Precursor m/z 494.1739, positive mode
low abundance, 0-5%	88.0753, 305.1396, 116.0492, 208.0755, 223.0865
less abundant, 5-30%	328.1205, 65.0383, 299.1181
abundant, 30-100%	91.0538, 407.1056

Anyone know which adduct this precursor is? [M+H]+. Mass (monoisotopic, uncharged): 493.1671. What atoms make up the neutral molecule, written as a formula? C26H27N3O5S. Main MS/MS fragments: 407.1056 C22H19N2O4S+, 299.1181 C20H15N2O+, 91.0538 C7H7+, 88.0753 C4H10NO+. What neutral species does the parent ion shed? C4H9NO (morpholine) to 407.1056. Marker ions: 91.0538 = benzyl/tropylium. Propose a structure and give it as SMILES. CS(=O)(=O)N(Cc1ccccc1)c1ccccc1C(=O)Nc1ccccc1C(=O)N1CCOCC1. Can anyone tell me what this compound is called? 2-[benzyl(methylsulfonyl)amino]-N-[2-(4-morpholinylcarbonyl)phenyl]benzamide. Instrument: Orbitrap ID-X, MSn scans merged into one pseudo-MS2. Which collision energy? NCE 15/20/40/60 merged.
